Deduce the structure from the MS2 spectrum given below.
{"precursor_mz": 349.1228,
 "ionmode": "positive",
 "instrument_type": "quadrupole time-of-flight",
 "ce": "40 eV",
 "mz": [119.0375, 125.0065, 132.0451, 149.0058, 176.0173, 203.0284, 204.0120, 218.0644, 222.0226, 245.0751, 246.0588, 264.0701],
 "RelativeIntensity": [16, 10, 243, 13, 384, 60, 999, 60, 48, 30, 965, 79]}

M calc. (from [M+H]+): 349.1228 - 1.0073 = 348.1155 Da
Mass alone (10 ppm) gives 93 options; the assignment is C17H20N2O4S, error +3.3 ppm, RDBE 9.
The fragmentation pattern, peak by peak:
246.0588 C13H12NO2S+, loss of C4H9NO2
218.0644 C12H12NOS+, loss of C5H9NO3
204.0120 C10H6NO2S+, loss of C7H15NO2
203.0284 C10H7N2OS+, loss of C7H14O3
176.0173 C9H6NOS+, loss of C8H15NO3
Conclusion: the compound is CC(C)Oc1ccc(-c2nc(C(=O)NC(C)(C)C(=O)O)cs2)cc1, formula C17H20N2O4S.
